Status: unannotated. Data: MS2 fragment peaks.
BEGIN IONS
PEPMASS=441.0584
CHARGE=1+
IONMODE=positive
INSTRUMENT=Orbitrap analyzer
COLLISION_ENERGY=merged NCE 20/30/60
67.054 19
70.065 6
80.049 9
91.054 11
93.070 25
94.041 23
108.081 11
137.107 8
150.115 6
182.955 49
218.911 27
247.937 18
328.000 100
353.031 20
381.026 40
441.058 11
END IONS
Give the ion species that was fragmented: [M+H]+
Monoisotopic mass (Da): 440.0518
Assign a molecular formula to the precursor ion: C17H22BrN4O3S+
Dominant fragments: 328.000 C13H15BrNO2S+; 218.911 C6H4BrO2S+; 93.070 C7H9+
Give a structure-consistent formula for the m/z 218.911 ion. C6H4BrO2S+
Which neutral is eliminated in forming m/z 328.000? C4H7N3O
Which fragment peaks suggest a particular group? 70.065 = pyrrolinium (proline/pyrrolidine immonium)
Which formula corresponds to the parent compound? C17H21BrN4O3S
Index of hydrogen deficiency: 9
Functional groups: methoxy, sulfonamide, benzene ring, piperidine, pyrrolidine, aryl bromide
Structure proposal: n1nc(COC)cn1C1CC2CCC(C1)N2S(=O)(=O)c1ccccc1Br
